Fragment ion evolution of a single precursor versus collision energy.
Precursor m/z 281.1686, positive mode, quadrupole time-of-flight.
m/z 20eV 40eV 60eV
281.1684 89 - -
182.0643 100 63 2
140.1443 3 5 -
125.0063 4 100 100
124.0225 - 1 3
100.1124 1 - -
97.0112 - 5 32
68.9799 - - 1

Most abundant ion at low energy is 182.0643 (C9H12NOS+); at high energy it is 125.0063 (C6H5OS+).
- Which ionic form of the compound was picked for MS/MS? [M+H]+
- Identify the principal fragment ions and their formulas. 182.0643 C9H12NOS+, 125.0063 C6H5OS+, 97.0112 C5H5S+
- Anyone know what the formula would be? C15H24N2OS
- Give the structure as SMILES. Cc1cc(C(=O)NC(C)CN2CCC(C)CC2)cs1
